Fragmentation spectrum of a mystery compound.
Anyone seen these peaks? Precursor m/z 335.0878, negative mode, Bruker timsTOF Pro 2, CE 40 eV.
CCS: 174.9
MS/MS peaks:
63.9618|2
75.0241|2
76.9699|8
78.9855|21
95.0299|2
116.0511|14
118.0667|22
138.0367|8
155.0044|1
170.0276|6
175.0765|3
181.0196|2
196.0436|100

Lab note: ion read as [M-H]-, so M = 335.0878 + 1.0073 = 336.0951 Da.
Taking C16H17FN2O3S from the 93 candidates at 10 ppm (+2.0 ppm error, RDBE 9).
Peak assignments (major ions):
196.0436 C9H10NO2S-, loss of C7H6FNO
170.0276 C7H8NO2S-, loss of C9H8FNO
138.0367 C7H5FNO-, loss of C9H11NO2S
118.0667 C8H8N-, loss of C8H8FNO3S
116.0511 C8H6N-, loss of C8H10FNO3S
78.9855 CH3O2S-, loss of C15H13FN2O
76.9699 CHO2S-, loss of C15H15FN2O
Substructures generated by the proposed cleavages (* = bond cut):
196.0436 *C(C)c1ccccc1NS(C)(=O)=O
170.0276 *c1ccccc1NS(C)(=O)=O
138.0367 *NC(=O)c1ccccc1F
78.9855 *S(C)(=O)=O
Note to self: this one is CC(NC(=O)c1ccccc1F)c1ccccc1NS(C)(=O)=O, C16H17FN2O3S.
